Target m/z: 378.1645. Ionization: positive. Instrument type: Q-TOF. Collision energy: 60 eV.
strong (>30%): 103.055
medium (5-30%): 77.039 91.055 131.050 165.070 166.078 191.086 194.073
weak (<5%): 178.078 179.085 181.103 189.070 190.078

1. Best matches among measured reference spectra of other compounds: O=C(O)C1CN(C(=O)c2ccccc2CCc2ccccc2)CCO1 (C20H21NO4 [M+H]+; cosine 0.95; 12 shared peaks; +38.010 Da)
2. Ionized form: [M+H]+
3. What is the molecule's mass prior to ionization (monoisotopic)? 377.1562
4. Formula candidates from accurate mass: C14H27F3NO5P (-1.8 ppm), C22H23N3OS (+2.8 ppm), C16H25F2N3O3S (-3.3 ppm), C18H23N3O6 (-3.9 ppm); 90 CHNOPSFCl formulas within 10 ppm
5. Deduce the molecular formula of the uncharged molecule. C22H23N3OS
6. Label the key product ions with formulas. 191.086 C15H11+, 131.050 C9H7O+, 103.055 C8H7+, 91.055 C7H7+, 77.039 C6H5+
7. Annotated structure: O=C(c1ccccc1CCc1ccccc1)N1CCN(c2nccs2)CC1
